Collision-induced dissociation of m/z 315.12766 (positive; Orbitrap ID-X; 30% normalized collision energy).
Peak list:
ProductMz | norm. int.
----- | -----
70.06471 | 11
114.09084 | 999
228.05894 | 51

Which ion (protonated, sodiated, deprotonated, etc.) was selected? [M+H]+
Formulas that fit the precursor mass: C8H20ClFN8S (-0.1 ppm), C16H18N4OS (+0.8 ppm), C13H16F2N4O3 (+4.3 ppm); 22 CHNOPSFCl formulas within 5 ppm
So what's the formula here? C16H18N4OS
What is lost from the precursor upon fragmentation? C4H9NO (morpholine) to 228.05894
Top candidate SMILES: c1ccc2c(c1)ccc1nnc(SCCN3CCOCC3)n12
